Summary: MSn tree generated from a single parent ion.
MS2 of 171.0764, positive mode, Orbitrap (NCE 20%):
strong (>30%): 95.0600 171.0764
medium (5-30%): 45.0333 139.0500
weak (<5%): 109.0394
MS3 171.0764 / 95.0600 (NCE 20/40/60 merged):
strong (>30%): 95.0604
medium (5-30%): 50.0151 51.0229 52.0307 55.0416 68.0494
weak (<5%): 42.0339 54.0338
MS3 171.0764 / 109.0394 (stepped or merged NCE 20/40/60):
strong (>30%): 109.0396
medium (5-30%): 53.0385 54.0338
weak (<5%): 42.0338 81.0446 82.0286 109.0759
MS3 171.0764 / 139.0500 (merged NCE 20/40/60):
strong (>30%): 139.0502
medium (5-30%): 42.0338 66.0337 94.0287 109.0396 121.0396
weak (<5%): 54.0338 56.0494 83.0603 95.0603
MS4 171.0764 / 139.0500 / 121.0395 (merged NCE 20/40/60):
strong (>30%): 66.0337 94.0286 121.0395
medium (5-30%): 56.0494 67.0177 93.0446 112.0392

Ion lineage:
C7H11N2O3+, minus C2H4O3 gives C5H7N2+
C7H11N2O3+, minus C2H6O2 gives C5H5N2O+
C7H11N2O3+, minus CH4O gives C6H7N2O2+, minus H2O gives C6H5N2O+
1. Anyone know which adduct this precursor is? [M+H]+
2. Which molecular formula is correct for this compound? C7H10N2O3
3. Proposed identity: 3-(methoxymethyl)-1-methyl-1H-pyrazole-4-carboxylic acid
4. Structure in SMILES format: COCc1nn(C)cc1C(=O)O
